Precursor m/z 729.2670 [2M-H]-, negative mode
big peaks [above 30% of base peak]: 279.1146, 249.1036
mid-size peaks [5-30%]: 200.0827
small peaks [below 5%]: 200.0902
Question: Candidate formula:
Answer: C20H19N3O4
Question: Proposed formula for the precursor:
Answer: C40H37N6O8-
Question: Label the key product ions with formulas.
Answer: 200.0827 C11H10N3O-
Question: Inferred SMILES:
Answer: COc1ccc(CNC(=O)c2ccc(-n3nccc3C)cc2)cc1C(=O)O
Question: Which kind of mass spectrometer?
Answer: Bruker timsTOF Pro 2
Question: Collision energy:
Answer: 60 eV
Question: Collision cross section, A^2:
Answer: 272.2
